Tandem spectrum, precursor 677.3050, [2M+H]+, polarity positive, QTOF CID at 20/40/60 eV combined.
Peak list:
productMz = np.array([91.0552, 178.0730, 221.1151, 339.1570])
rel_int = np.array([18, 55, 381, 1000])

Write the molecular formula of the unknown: C17H18N6O2
Please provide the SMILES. O=C(Cc1ccccc1)N1CCN(c2nc(=O)c3cn[nH]c3[nH]2)CC1
